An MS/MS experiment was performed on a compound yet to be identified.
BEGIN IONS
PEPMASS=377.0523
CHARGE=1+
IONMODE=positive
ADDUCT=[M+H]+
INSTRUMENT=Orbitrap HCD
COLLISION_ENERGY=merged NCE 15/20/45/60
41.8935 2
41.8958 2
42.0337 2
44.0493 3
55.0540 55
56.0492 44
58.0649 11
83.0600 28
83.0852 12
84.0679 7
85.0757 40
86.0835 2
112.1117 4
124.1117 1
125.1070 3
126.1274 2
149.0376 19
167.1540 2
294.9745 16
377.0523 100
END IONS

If [M+H]+ is correct, the neutral compound is 377.0523 - 1.0073 = 376.0450 Da.
Allowing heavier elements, C14H21BrN2O3S fits at -1.6 ppm (RDBE 5).
Key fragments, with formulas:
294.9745 C8H12BrN2O3S+, loss of C6H10
149.0376 C4H9N2O2S+, loss of C10H13BrO
85.0757 C4H9N2+, loss of C10H13BrO3S
83.0852 C6H11+, loss of C8H11BrN2O3S
83.0600 C4H7N2+, loss of C10H15BrO3S
56.0492 C3H6N+, loss of C11H16BrNO3S
55.0540 C4H7+, loss of C10H15BrN2O3S
Fragment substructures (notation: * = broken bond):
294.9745 *N1CCN(S(=O)(=O)c2ccc(Br)o2)CC1
149.0376 *N1CCN(S(*)(=O)=O)CC1
85.0757 *N1CCN(*)CC1
83.0852 *C1CCCCC1
Confirmed: O=S(=O)(c1ccc(Br)o1)N1CCN(C2CCCCC2)CC1 (C14H21BrN2O3S).
